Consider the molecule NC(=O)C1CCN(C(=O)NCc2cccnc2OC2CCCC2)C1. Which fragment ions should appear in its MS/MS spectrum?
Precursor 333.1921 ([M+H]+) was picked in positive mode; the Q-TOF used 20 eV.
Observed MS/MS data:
x 115.0870, intensity 100, ion C5H11N2O+; x 265.1318, intensity 51; x 151.0504, intensity 22, ion C7H7N2O2+; x 108.0439, intensity 15, ion C6H6NO+; x 158.0915, intensity 10, ion C6H12N3O2+; x 176.1085, intensity 6, ion C11H14NO+; x 265.1715, intensity 4; x 158.0955, intensity 4, ion C11H12N+; x 219.1122, intensity 3, ion C12H15N2O2+; x 266.1259, intensity 3;
x 222.1250, intensity 3, ion C11H16N3O2+; x 86.0597, intensity 3, ion C4H8NO+; x 141.0670, intensity 2, ion C6H9N2O2+; x 124.0571, intensity 2
CCS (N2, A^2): 259.1
